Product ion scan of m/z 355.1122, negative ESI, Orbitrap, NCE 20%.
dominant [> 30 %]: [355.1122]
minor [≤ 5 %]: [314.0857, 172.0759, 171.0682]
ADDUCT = [M-H]-
FORMULA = C19H20N2O3S
SMILES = Cc1cc(C)cc(NS(=O)(=O)c2ccc(-c3c(C)noc3C)cc2)c1
NAME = 4-(3,5-DIMETHYL-1,2-OXAZOL-4-YL)-N-(3,5-DIMETHYLPHENYL)BENZENE-1-SULFONAMIDE
